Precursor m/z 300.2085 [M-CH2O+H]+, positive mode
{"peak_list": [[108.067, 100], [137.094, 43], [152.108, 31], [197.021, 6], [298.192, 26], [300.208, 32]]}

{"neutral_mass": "329.2103", "candidate_formulas": "C12H27N9S (+2.4 ppm), C19H27N3O2 (+4.4 ppm), C16H31ClF3N (+6.3 ppm); 19 CHNOPSFCl formulas within 10 ppm", "formula": "C19H27N3O2", "smiles": "CCc1ccc(C2CC(C)CCN2c2cc(C)nc(COC)n2)o1", "instrument": "Bruker timsTOF Pro 2", "collision_energy": "20/40 eV combined", "ccs": "176.4"}
